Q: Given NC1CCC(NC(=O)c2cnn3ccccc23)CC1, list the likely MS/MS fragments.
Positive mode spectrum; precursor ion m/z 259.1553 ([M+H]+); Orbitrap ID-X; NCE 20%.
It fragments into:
Big peaks [above 30% of base peak]: [145.0395 / 242.1286]
Mid-size peaks [5-30%]: [162.0661 / 259.1551]
Small peaks [below 5%]: [81.0698 / 119.0603]
